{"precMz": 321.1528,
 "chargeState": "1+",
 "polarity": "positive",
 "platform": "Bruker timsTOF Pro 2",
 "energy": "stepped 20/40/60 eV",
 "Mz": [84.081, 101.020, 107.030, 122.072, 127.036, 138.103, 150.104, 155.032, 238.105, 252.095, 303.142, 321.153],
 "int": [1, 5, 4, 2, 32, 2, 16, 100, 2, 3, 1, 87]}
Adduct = [M+H]+
Neutral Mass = 320.1449
Precursor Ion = C16H19F2N4O+
Formula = C16H18F2N4O
Groups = amide; benzene ring; piperidine; aryl fluoride
Smiles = Cc1nc(C2CCCCN2C(=O)c2cc(F)c(C)cc2F)n[nH]1
Name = 1-(2,5-difluoro-4-methylbenzoyl)-2-(5-methyl-1H-1,2,4-triazol-3-yl)piperidine
